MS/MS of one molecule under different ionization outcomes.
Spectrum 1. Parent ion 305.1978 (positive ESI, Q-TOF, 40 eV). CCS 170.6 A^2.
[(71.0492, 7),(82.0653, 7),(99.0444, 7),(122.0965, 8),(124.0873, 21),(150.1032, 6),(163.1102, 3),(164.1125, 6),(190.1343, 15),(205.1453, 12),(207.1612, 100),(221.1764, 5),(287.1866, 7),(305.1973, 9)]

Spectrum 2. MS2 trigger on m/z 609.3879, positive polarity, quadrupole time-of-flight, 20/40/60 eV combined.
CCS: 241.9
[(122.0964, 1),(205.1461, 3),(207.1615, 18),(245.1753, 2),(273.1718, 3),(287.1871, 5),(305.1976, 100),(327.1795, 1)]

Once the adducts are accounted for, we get 304.1905 from 305.1978 as [M+H]+, 304.1903 from 609.3879 as [2M+H]+.
FORMULA	C16H24N4O2
FRAGMENTS	from the [M+H]+ precursor, 207.1612 C11H19N4+, 205.1453 C11H17N4+, 190.1343 C11H16N3+, 124.0873 C6H10N3+, 122.0965 C8H12N+
SMILES	COC1CC1C(=O)N1CCC(c2nnc3n2CCCC3)CC1
